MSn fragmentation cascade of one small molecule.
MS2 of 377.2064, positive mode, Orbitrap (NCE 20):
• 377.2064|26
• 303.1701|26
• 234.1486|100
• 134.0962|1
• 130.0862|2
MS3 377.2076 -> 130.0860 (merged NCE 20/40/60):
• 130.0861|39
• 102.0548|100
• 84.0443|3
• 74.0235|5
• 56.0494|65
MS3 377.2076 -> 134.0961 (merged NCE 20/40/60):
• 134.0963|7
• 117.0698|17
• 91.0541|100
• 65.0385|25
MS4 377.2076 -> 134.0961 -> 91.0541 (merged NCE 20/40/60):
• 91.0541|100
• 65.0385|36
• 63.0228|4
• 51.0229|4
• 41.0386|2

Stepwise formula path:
C20H29N2O5+ -(C14H17NO3)-> C6H12NO2+
C20H29N2O5+ -(C11H17NO5)-> C9H12N+ -(C2H5N)-> C7H7+
{"adduct": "[M+H]+", "formula": "C20H28N2O5", "class": "Organic acids and derivatives > Carboxylic acids and derivatives > Amino acids, peptides, and analogues", "name": "enalapril", "smiles": "C1CCN(C(=O)C(C)NC(CCc2ccccc2)C(=O)OCC)C1C(=O)O"}
